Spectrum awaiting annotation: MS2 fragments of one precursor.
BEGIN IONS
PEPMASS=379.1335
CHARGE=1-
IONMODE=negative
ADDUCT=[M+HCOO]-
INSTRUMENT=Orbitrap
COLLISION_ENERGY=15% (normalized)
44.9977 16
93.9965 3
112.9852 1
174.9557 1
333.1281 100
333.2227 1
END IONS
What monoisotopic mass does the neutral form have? 334.1351
Which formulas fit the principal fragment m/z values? 333.1281 C17H21N2O3S-; 93.9965 CH4NO2S-
Which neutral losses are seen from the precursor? CH2O2 (formic acid from the adduct) to 333.1281
Top-ranked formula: C17H22N2O3S
Which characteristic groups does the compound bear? amide; sulfonamide; benzene ring; piperidine
Tentative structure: CNS(=O)(=O)C1CCN(C(=O)c2ccc3c(c2)CCC=C3)CC1
